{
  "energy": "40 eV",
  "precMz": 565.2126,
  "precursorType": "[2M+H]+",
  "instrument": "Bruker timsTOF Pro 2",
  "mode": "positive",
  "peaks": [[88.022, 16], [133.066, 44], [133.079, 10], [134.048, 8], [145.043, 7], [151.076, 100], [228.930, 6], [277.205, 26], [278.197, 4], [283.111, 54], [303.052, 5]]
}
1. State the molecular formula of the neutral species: C13H18N2O3S
2. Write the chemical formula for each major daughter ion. 283.111 C13H19N2O3S+, 151.076 C9H11O2+, 145.043 C5H9N2OS+, 133.066 C9H9O+, 88.022 C3H6NS+
3. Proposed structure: O=C(NCc1ccccc1OCCO)C1CSCN1
